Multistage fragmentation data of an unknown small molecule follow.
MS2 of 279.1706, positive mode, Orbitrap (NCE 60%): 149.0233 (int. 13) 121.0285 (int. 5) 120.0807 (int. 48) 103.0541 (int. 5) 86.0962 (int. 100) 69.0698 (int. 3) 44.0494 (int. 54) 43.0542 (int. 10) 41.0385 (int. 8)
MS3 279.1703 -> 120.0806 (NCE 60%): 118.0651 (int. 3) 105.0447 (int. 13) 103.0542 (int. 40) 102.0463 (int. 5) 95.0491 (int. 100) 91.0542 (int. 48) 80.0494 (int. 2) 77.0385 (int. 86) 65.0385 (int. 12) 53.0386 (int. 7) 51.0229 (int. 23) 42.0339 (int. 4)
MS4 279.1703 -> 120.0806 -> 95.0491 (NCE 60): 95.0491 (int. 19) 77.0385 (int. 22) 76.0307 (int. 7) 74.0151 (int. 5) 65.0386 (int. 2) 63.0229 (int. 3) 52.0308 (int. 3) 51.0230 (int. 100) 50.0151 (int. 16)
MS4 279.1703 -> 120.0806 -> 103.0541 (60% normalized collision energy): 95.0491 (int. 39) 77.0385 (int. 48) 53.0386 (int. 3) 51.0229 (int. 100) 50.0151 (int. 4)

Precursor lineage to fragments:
C15H23N2O3+ -(C7H13NO3)-> C8H10N+ -(H3N)-> C8H7+
1. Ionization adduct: [M+H]+
2. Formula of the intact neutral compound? C15H22N2O3
3. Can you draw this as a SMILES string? CC(C)CC(N)C(=O)NC(Cc1ccccc1)C(=O)O
4. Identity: H-leu-phe-oh
